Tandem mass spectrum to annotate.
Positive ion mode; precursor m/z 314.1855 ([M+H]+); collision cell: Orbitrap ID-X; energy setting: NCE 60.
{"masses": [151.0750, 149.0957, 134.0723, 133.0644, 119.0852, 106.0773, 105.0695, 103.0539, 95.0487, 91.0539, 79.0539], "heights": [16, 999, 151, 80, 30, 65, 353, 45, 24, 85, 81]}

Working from [M+H]+: M = 314.1855 - 1.0073 = 313.1782 Da.
Formula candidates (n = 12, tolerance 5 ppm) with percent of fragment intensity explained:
C13H24ClN7 +0.2 ppm, 94%
C8H21F2N9O2 -1.3 ppm, 69%
C11H20FN9O +2.4 ppm, 99%
C18H23N3O2 -2.6 ppm, 100%
C18H23N3O2 was retained as the molecular formula: -2.6 ppm, RDBE 9, best fragment agreement.
Peak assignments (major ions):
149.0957 C10H13O+, loss of C8H11N3O
133.0644 C9H9O+, loss of C9H15N3O
106.0773 C8H10+, loss of C10H14N3O2
105.0695 C8H9+, loss of C10H15N3O2
103.0539 C8H7+, loss of C10H17N3O2
91.0539 C7H7+, loss of C11H17N3O2; benzyl/tropylium
Our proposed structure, C1Cc2[nH]nc(C(=O)N(C)Cc3cc(C)c(OC)c(C)c3)c2C1, matches the formula C18H23N3O2.
